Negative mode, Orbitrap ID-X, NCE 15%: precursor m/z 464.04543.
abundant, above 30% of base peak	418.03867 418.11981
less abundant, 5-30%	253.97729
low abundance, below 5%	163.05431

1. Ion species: [M+HCOO]-
2. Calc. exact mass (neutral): 419.0473
3. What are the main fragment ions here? 418.03867 C16H18Cl2N3O4S-, 163.05431 C5H11N2O2S-
4. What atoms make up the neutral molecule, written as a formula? C16H19Cl2N3O4S
5. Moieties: amide; sulfonamide; benzene ring; piperazine; aryl chloride
6. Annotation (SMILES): CS(=O)(=O)N1CCN(C(=O)CNC(=O)C=Cc2ccc(Cl)c(Cl)c2)CC1
